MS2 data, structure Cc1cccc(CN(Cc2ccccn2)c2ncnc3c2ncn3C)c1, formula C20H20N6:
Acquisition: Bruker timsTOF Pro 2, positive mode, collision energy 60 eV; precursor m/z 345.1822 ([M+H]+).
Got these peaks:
mz_array = [105.0704, 77.0395, 79.0551, 103.0548, 107.0609, 135.0671]
intensity_array = [1.000, 0.268, 0.264, 0.213, 0.038, 0.027]
ann = ["C8H9+", "C6H5+", "C6H7+", "C8H7+", "C6H7N2+", "C6H7N4+"]
